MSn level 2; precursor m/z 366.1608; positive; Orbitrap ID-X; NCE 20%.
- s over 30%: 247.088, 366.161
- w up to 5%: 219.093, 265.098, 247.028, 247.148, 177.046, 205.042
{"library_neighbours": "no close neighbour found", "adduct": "[M+H]+", "formula": "C21H20FN3O2", "fragments": "247.088 C13H12FN2O2+", "groups": "amide; benzene ring; pyrazole; aryl fluoride", "smiles": "c1(C(=O)N2CCc3ccccc32)nn(-c2ccc(F)cc2)cc1OCCC"}
